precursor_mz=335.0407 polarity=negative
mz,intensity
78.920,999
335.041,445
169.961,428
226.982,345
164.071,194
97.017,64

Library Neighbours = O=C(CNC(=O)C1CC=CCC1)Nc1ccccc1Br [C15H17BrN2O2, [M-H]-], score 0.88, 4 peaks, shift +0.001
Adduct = [M-H]-
Formula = C15H17BrN2O2
Precursor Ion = C15H16BrN2O2-
Fragments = 226.982 C8H8BrN2O-, 169.961 C6H5BrN-, 164.071 C9H10NO2-, 97.017 C4H3NO2-, 78.920 Br-
Diagnostic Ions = 78.920 = bromide
Smiles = O=C(CC1C=CCC1)NCC(=O)Nc1ccccc1Br
Instrument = Bruker timsTOF Pro 2
Collision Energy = stepped 20/40/60 eV
Ccs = 171.7
